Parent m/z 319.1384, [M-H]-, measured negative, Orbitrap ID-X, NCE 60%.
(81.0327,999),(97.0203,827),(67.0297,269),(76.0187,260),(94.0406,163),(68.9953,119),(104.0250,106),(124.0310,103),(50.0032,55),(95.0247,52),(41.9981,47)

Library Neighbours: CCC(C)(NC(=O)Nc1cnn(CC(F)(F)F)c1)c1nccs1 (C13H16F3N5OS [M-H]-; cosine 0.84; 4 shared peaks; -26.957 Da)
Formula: C13H19F3N4O2
Diagnostic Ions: 41.9981 = cyanate
Smiles: CC1(C)CC(NC(=O)Nc2cnn(CC(F)(F)F)c2)CCO1
